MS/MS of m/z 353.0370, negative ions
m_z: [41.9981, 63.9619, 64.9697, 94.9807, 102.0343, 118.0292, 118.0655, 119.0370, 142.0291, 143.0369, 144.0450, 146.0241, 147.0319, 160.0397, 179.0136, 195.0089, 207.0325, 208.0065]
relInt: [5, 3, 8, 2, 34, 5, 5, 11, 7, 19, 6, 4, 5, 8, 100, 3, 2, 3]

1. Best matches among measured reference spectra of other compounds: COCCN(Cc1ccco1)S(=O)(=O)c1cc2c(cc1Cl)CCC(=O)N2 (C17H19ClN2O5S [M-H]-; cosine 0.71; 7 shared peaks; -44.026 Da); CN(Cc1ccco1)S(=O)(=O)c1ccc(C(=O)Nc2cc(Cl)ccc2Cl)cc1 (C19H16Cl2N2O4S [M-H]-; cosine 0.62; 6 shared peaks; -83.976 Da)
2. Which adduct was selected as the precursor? [M-H]-
3. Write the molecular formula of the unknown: C15H15ClN2O4S
4. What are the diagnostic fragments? 41.9981 = cyanate
5. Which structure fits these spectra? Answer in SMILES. S(=O)(=O)(c1cc2c(cc1Cl)CCC(=O)N2)N(C)Cc1ccco1
6. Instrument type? Orbitrap ID-X
7. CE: NCE 60%
